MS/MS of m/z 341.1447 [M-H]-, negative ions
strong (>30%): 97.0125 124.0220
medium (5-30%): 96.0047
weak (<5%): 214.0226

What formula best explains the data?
C18H22N4OS
Write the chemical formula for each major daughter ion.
124.0220 C6H6NS-; 96.0047 C5H4S-
Calculate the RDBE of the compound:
10
Key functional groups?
amide; pyridine; piperidine; thiazole
Suggested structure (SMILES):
Cc1ccc(N2CCC(NC(=O)c3scnc3C3CC3)CC2)nc1
Instrument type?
Bruker timsTOF Pro 2
Which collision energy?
40 eV
Collision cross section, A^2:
192.6
